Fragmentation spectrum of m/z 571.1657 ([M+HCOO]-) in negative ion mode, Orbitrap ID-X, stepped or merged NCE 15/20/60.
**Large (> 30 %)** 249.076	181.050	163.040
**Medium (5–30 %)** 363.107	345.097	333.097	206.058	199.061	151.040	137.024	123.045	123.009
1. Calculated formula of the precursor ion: C25H31O15-
2. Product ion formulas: 249.076 C13H13O5-; 199.061 C9H11O5-; 181.050 C9H9O4-; 163.040 C9H7O3-; 123.045 C7H7O2-
3. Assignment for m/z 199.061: C9H11O5-
4. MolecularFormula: C24H30O13
5. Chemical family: Phenylpropanoids and polyketides > Tannins > Hydrolyzable tannins
6. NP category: Terpenoids / Monoterpenoids
7. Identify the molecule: 6-O-Veratroylcatalpol
8. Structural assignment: COc1ccc(C(=O)OC2C3C=COC(OC4OC(CO)C(O)C(O)C4O)C3C3(CO)OC23)cc1OC
